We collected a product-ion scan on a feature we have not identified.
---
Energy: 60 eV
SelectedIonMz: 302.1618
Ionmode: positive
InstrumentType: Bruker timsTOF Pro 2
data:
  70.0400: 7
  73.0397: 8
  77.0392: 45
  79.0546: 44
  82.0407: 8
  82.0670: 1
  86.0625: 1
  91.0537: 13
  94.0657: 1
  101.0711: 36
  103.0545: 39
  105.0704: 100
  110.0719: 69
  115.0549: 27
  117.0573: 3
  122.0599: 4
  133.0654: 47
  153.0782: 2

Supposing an [M+H]+ ion, M works out to 302.1618 - 1.0073 = 301.1545 Da.
Formula: C15H19N5O2, +2.2 ppm, RDBE 9 (one of 22 candidates at 10 ppm).
Consistent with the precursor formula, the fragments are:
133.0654 C9H9O+, loss of C6H11N5O
110.0719 C5H8N3+, loss of C10H12N2O2
105.0704 C8H9+, loss of C7H11N5O2
79.0546 C6H7+, loss of C9H13N5O2
77.0392 C6H5+, loss of C9H15N5O2; phenyl
Spectrum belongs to 3-[(1R,2S)-2-hydroxy-2,3-dihydro-1H-inden-1-yl]-1-[3-(1H-1,2,4-triazol-1-yl)propyl]urea (C15H19N5O2); structure given as O=C(NCCCn1cncn1)NC1c2ccccc2CC1O.
